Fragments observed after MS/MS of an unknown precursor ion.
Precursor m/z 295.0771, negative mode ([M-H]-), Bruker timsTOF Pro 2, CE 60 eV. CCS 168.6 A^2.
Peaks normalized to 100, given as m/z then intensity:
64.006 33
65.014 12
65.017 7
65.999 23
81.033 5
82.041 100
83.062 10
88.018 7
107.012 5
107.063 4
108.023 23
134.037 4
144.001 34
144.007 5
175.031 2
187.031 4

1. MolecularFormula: C13H14ClFN4O
2. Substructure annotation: amide; aniline nitrogen; benzene ring; pyrazole; aryl fluoride; aryl chloride
3. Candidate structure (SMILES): CC(C)n1ncc(C(=O)Nc2ccc(F)c(Cl)c2)c1N
